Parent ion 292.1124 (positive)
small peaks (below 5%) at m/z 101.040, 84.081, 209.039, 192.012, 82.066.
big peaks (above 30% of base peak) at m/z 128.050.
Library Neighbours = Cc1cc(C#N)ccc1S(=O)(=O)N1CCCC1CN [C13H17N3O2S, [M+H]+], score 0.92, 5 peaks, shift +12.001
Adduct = [M+H]+
Formula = C14H17N3O2S
Fragments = 128.050 C9H6N+
Groups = primary amine; sulfonamide; benzene ring; pyridine; pyrrolidine
Smiles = NCC1CCCN1S(=O)(=O)c1cccc2ncccc12
Instrument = Bruker timsTOF Pro 2
Collision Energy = 40 eV
